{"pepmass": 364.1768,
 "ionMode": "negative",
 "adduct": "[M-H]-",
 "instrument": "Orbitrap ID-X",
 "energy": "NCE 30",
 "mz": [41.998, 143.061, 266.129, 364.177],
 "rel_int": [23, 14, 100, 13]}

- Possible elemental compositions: C12H27N7O4S (-1.2 ppm), C17H27ClF3N3 (-1.3 ppm), C16H28FNO7 (-2.5 ppm), C13H28FN7S2 (+2.5 ppm), C20H23N5O2 (-3.0 ppm); 22 CHNOPSFCl formulas within 5 ppm
- Which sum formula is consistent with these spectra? C20H23N5O2
- Determine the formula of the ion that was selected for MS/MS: C20H22N5O2-
- Assigned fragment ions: 266.129 C16H16N3O-; 41.998 CNO-
- Predicted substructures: amide; benzene ring; pyrazole
- Canonical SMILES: c1ccccc1-c1cc(C(=O)NC2(c3nc(CC)no3)CCCCC2)[nH]n1
- Known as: N-[1-(3-ETHYL-1,2,4-OXADIAZOL-5-YL)CYCLOHEXYL]-3-PHENYL-1H-PYRAZOLE-5-CARBOXAMIDE
